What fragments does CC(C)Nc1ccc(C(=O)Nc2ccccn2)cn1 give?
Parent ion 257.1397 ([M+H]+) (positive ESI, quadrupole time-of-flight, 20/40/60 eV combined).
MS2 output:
78.035 27 C5H4N+
93.046 121 C5H5N2+
95.061 27 C5H7N2+
121.041 438 C6H5N2O+
163.088 999 C9H11N2O+
198.068 23 C11H8N3O+
215.094 87 C11H11N4O+
239.130 42 C14H15N4+
257.141 228 C14H17N4O+
